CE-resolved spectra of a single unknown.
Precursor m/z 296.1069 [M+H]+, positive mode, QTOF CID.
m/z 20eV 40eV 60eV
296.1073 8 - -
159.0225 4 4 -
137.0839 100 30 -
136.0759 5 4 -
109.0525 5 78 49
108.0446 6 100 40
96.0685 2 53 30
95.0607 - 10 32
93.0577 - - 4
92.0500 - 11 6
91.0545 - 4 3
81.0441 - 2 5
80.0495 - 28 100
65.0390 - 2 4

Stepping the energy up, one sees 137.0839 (C8H11NO+) lose its lead to 80.0495 (C5H6N+).
MolecularFormula:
C13H17N3O3S
Compound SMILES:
CCOc1ccccc1NS(=O)(=O)c1c(C)n[nH]c1C
